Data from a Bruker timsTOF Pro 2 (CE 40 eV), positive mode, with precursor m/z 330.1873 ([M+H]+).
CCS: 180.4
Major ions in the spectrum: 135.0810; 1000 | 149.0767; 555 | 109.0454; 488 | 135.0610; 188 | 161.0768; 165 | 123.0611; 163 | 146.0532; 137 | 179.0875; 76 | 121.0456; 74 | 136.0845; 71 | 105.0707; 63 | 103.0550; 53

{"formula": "C20H24FNO2", "name": "4-(3-fluorophenyl)-N-[(3-methoxy-4-methylphenyl)methyl]oxan-4-amine", "smiles": "COc1cc(CNC2(c3cccc(F)c3)CCOCC2)ccc1C"}
